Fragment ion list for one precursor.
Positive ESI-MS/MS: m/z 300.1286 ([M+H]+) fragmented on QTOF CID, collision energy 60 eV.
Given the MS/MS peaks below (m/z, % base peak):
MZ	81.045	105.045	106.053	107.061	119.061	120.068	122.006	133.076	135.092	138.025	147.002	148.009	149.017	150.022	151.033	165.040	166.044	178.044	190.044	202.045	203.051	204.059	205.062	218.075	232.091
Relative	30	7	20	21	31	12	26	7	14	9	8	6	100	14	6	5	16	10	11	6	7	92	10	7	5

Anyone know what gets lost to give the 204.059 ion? C5H8N2. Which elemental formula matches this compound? C15H17N5S. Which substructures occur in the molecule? aniline nitrogen, piperidine, thiophene, imidazole, pyrimidine. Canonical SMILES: Cc1csc2ncnc(N3CCCCC3c3ncc[nH]3)c12. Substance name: 2-(1H-imidazol-2-yl)-1-{5-methylthieno[2,3-d]pyrimidin-4-yl}piperidine.
